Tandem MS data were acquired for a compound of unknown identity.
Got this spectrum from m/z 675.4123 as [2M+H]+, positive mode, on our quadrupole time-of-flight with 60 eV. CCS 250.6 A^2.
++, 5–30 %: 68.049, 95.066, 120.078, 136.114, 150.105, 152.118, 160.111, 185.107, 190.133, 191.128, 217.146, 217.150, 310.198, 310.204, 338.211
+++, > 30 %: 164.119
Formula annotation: C18H23N7. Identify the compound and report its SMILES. CC(C)c1nc2n(n1)CC(NCc1cn(-c3ccccc3)nn1)CC2.
